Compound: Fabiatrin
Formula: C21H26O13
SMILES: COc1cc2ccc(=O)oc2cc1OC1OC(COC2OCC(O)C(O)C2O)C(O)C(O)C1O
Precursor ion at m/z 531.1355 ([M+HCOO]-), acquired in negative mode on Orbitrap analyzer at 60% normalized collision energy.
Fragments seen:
**strong [above 30% of base peak]** 176.0106 [C9H4O4-], 191.0340 [C10H7O4-]
**weak [below 5%]** 148.0158 [C8H4O3-]
